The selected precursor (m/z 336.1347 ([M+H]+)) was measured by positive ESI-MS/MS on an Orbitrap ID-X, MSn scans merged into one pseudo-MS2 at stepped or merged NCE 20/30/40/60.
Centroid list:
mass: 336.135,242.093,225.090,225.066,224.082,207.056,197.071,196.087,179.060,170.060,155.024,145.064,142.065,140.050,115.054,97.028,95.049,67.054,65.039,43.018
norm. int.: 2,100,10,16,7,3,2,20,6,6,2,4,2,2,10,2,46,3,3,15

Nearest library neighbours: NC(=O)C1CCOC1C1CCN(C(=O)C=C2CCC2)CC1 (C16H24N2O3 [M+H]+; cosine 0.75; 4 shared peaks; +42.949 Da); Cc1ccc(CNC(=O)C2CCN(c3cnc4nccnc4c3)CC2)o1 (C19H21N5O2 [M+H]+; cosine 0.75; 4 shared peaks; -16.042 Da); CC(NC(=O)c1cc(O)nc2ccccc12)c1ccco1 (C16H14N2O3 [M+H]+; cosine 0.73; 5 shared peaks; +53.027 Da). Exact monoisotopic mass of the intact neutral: 335.1270. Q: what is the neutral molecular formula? C19H17N3O3. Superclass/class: Benzodiazines. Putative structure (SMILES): Cc1ccc(CNc2ncnc3ccc(-c4ccc(CO)o4)cc23)o1.
